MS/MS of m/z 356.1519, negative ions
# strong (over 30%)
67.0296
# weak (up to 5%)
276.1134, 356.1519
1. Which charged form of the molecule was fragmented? [M-H]-
2. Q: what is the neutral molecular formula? C21H19N5O
3. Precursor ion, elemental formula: C21H18N5O-
4. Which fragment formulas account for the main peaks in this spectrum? 67.0296 C3H3N2-
5. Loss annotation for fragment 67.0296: C18H15N3O
6. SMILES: O=C(Nc1ccc(Cn2ccnc2)cc1)c1cccc(Cn2ccnc2)c1
7. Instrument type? Orbitrap ID-X
8. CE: NCE 30
